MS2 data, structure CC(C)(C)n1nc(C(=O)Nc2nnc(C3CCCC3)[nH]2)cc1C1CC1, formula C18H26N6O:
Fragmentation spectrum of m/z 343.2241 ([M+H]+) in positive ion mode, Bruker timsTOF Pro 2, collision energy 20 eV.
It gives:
{"peaks": [[135.0556, 0.098, "C7H7N2O+"], [153.1139, 0.041, "C7H13N4+"], [191.1185, 0.141, "C11H15N2O+"], [287.1622, 1.000, "C14H19N6O+"], [343.2248, 0.970, "C18H27N6O+"]]}
CCS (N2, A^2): 195.5
